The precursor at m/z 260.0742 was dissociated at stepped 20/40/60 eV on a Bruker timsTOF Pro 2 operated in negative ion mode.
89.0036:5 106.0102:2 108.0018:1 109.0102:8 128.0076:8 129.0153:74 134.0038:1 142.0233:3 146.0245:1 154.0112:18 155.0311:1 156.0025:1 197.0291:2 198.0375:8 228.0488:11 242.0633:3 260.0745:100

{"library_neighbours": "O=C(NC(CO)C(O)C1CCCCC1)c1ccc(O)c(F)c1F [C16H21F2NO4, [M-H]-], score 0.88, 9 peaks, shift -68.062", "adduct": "[M-H]-", "formula": "C11H13F2NO4", "fragments": "228.0488 C10H8F2NO3-; 198.0375 C9H6F2NO2-; 154.0112 C7H2F2NO-; 129.0153 C6H3F2O-; 128.0076 C6H2F2O-", "smiles": "COCC(CO)NC(=O)c1ccc(O)c(F)c1F"}
